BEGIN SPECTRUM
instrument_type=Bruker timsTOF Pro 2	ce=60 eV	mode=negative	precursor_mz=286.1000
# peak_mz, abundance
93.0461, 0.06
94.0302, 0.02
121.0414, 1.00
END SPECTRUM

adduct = [M-H]-
neutral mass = 287.1070
formula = C15H14FN3O2
fragments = 93.0461 C5H5N2-
smiles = Cc1ccc(F)c(C(=O)N2CCc3nc[nH]c(=O)c3C2)c1
